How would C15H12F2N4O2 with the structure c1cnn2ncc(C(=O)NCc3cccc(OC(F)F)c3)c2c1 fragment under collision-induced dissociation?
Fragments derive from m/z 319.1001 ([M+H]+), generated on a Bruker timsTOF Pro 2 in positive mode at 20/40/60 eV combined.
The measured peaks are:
s [> 30 %] at m/z 109.045 [C7H6F+]; 146.036; 157.047 [C8H7F2O+]; 251.093 [C14H11N4O+]; 319.101 [C15H13F2N4O2+].
m [5–30 %] at m/z 77.039 [C6H5+]; 83.029; 107.050; 120.056 [C6H6N3+]; 233.082 [C14H9N4+]; 234.090; 299.094 [C15H12FN4O2+].
w [≤ 5 %] at m/z 90.033 [C6H4N+]; 132.046; 163.075; 208.087.
Ion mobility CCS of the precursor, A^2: 174.2
